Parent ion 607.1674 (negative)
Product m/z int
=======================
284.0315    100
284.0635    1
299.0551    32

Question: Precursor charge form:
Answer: [M-H]-
Question: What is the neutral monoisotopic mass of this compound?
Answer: 608.1741
Question: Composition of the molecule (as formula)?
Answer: C28H32O15
Question: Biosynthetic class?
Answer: Shikimates and Phenylpropanoids / Flavonoids
Question: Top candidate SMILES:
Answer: COc1ccc(-c2cc(=O)c3c(O)cc(OC4OC(CO)C(O)C(O)C4OC4OC(C)C(O)C(O)C4O)cc3o2)cc1O
Question: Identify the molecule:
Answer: Neodiosmin
Question: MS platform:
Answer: Orbitrap ID-X
Question: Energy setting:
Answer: 60% (normalized)
